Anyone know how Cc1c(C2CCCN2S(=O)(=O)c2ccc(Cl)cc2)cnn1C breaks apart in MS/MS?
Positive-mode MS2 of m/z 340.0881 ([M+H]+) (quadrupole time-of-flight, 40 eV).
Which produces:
111.000 : 100.0 C6H4Cl+ / 174.962 : 73.9 C6H4ClO2S+ / 122.072 : 17.1 C6H8N3+ / 123.093 : 16.5 C7H11N2+ / 244.020 : 12.0 C10H11ClNO2S+ / 139.007 : 10.4 / 137.096 : 9.1 / 164.119 : 7.3 C9H14N3+ / 136.088 : 6.7 C7H10N3+ / 110.084 : 5.8 C6H10N2+
Ion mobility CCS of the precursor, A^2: 179.3
